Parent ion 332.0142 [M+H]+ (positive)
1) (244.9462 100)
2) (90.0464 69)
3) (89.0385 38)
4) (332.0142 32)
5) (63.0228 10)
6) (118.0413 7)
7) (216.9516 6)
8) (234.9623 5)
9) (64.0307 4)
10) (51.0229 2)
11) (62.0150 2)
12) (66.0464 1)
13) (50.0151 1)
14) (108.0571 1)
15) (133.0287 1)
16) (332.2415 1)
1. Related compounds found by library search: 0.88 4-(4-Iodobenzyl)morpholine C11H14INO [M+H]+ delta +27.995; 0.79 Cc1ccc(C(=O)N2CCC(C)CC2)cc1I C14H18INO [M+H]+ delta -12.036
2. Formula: C12H14INO2
3. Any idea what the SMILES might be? N1(C(=O)c2ccc(C)c(I)c2)CCOCC1
4. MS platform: Orbitrap ID-X, MSn scans merged into one pseudo-MS2
5. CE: stepped or merged NCE 20/30/40/60
